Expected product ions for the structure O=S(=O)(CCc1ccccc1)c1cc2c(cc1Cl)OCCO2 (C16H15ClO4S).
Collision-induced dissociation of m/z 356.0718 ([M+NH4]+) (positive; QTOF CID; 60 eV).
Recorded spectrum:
MZ 77.0395 INT 20 C6H5+, MZ 79.0549 INT 22 C6H7+, MZ 103.0550 INT 26 C8H7+, MZ 105.0704 INT 100 C8H9+, MZ 216.9721 INT 3 C8H6ClO3S+
